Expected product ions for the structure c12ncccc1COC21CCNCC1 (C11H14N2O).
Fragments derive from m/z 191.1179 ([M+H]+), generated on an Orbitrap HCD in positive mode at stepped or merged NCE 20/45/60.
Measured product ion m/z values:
191.1178:999[C11H15N2O+] 162.0912:840[C10H12NO+] 147.0677:185[C9H9NO+] 144.0806:166[C10H10N+] 146.0598:101[C9H8NO+] 119.0727:83[C8H9N+] 118.0648:56[C8H8N+] 134.0598:53[C8H8NO+] 106.0648:32[C7H8N+] 132.0806:26[C9H10N+]
